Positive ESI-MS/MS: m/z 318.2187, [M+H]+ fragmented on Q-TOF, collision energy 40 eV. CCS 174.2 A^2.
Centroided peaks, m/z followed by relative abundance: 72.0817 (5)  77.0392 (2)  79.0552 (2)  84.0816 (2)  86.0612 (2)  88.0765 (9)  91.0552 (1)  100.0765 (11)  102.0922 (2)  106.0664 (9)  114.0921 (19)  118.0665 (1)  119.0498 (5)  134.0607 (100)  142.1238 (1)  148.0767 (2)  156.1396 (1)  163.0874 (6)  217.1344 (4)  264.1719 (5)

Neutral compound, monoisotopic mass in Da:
317.2103
PRECURSOR_FORMULA:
C18H28N3O2+
Label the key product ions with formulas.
264.1719 C14H22N3O2+, 163.0874 C9H11N2O+, 134.0607 C8H8NO+, 119.0498 C8H7O+, 114.0921 C6H12NO+, 106.0664 C7H8N+, 100.0765 C5H10NO+, 88.0765 C4H10NO+
Suggest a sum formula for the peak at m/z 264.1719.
C14H22N3O2+
Neutral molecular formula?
C18H27N3O2
What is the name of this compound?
3-{[(cyclopropylmethyl)[(4-methylmorpholin-2-yl)methyl]amino]methyl}benzamide
In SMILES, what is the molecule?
CN1CCOC(CN(Cc2cccc(C(N)=O)c2)CC2CC2)C1
